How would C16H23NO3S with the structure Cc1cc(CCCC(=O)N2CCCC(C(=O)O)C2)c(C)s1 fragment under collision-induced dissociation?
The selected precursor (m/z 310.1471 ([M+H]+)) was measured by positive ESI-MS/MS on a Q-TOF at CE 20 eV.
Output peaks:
84.080	20	C5H10N+
112.076	70	C6H10NO+
130.087	479	C6H12NO2+
153.073	30	C9H13S+
181.069	999	C10H13OS+
183.066	56
198.113	50	C10H16NO3+
292.137	53	C16H22NO2S+
310.147	224	C16H24NO3S+
Ion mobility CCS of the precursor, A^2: 168.8
